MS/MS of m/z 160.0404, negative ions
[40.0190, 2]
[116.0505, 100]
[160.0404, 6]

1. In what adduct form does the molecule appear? [M-H]-
2. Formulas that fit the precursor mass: C9H7NO2 (0.0 ppm)
3. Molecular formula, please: C9H7NO2
4. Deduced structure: O=C(O)c1cc2ccccc2[nH]1
5. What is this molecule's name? Indole-2-carboxylic acid
6. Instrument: Orbitrap ID-X, MSn scans merged into one pseudo-MS2
7. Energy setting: merged NCE 15/20/40/60
